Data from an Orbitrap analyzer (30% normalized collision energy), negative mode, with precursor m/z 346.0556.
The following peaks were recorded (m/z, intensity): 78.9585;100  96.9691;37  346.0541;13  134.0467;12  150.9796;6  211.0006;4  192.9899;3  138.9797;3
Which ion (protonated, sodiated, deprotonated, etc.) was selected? [M-H]-
Which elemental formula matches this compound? C10H14N5O7P
Origin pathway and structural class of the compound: Carbohydrates / Nucleosides / Purine nucleos(t)ides
Compound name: 5'-adenylic acid
Putative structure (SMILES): Nc1ncnc2c1ncn2C1OC(COP(=O)(O)O)C(O)C1O
Has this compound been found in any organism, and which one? Homo sapiens, Caenorhabditis elegans and 2 more
